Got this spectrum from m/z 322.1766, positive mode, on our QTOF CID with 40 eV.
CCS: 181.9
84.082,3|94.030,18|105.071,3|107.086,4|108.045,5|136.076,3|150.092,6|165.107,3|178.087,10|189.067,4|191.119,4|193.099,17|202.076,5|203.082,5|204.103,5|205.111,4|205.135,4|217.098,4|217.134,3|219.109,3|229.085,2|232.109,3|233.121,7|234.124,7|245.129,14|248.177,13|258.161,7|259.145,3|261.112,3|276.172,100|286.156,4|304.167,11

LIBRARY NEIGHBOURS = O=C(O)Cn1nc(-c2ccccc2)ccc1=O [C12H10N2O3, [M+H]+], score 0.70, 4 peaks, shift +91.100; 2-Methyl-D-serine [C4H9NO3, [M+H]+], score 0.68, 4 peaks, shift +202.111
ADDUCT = [M+H]+
FORMULA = C16H23N3O4
RDBE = 7
SMILES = CC(C)Cc1cc(C(=O)N2CCN(C)C(=O)C2CO)cc(O)n1
